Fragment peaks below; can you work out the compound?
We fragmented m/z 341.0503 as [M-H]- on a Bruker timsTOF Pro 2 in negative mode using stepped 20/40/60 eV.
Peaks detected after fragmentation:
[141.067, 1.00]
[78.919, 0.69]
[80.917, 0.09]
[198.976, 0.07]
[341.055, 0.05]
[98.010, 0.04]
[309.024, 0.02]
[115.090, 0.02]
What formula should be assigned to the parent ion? C14H18BrN2O3-. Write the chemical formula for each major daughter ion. 141.067 C6H9N2O2-, 78.919 Br-. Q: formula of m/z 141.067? C6H9N2O2-. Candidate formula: C14H19BrN2O3. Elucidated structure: COc1ccc(Br)cc1CC(=O)NC(C(N)=O)C(C)C.
